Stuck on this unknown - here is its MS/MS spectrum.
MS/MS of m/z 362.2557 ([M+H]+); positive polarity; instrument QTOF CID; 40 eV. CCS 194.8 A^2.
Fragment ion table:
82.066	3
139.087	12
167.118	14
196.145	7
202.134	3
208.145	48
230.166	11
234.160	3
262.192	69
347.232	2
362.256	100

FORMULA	C19H31N5O2
SMILES	COCc1cc(N2CCC(N3CCCNC3=O)CC2)nc(C(C)(C)C)n1
